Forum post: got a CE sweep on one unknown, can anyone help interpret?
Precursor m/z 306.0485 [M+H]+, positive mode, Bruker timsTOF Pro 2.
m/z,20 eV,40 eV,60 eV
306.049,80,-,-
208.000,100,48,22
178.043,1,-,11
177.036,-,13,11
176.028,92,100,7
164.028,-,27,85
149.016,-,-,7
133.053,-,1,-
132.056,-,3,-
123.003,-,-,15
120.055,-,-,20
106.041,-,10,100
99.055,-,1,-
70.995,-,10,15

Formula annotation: C12H11N5OS2. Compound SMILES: Cc1nnc(CSCc2csc(-c3ncccn3)n2)o1.
